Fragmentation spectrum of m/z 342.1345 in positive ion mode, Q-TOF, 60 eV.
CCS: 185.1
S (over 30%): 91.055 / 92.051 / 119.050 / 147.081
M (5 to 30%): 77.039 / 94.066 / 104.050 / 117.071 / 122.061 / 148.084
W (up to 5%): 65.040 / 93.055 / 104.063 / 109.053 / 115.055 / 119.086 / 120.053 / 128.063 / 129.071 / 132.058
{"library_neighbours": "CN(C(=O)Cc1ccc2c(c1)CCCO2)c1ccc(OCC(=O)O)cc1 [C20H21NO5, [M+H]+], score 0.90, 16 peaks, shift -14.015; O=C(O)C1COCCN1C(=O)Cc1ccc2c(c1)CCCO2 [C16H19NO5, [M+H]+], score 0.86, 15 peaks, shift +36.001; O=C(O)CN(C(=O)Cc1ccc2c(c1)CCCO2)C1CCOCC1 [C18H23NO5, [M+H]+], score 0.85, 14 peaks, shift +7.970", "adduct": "[M+H]+", "formula": "C19H19NO5", "fragments": "147.081 C10H11O+; 119.050 C8H7O+; 91.055 C7H7+", "smiles": "O=C(O)COc1cccc(NC(=O)Cc2ccc3c(c2)CCCO3)c1"}
